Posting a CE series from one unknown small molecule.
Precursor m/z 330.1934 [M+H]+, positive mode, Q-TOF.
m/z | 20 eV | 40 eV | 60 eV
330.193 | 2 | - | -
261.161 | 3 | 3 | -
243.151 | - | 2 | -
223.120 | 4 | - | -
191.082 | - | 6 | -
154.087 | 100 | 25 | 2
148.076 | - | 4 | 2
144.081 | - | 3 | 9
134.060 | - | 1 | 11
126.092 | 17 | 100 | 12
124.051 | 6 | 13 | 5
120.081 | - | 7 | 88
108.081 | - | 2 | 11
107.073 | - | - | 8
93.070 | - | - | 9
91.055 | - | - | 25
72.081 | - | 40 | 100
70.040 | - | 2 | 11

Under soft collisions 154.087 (C8H12NO2+) leads; under hard collisions 72.081 (C4H10N+) leads.
FRAGMENTS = 154.087 C8H12NO2+; 134.060 C8H8NO+; 126.092 C7H12NO+; 124.051 C5H6N3O+; 120.081 C8H10N+; 108.081 C7H10N+; 91.055 C7H7+; 72.081 C4H10N+
FORMULA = C17H23N5O2
SMILES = CCCN(CC(=O)Nc1ccccc1C)C(=O)CCn1cncn1
NAME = N-{[(2-methylphenyl)carbamoyl]methyl}-N-propyl-3-(1H-1,2,4-triazol-1-yl)propanamide
